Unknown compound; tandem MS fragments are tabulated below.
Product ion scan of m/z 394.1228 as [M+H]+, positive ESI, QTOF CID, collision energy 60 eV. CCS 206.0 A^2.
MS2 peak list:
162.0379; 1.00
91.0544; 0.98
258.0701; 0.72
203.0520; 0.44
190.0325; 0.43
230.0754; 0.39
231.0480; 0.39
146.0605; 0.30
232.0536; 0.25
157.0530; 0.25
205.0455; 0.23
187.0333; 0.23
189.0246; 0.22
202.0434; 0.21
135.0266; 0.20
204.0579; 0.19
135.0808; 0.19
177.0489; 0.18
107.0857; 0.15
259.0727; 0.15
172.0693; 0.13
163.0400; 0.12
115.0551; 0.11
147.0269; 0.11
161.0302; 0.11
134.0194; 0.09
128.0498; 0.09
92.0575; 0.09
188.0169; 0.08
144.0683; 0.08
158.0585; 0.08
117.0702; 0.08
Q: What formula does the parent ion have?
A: C21H20N3O3S+
Q: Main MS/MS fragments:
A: 258.0701 C13H12N3OS+, 230.0754 C12H12N3S+, 91.0544 C7H7+
Q: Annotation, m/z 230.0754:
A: C12H12N3S+
Q: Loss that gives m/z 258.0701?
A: C8H8O2
Q: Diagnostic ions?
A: 91.0544 = benzyl/tropylium
Q: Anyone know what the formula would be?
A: C21H19N3O3S
Q: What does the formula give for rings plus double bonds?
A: 14
Q: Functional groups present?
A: amide, lactam, benzene ring, thiazole
Q: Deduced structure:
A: Cc1cccc(OC(C)C(=O)Nc2nc(-c3ccc4c(c3)CC(=O)N4)cs2)c1
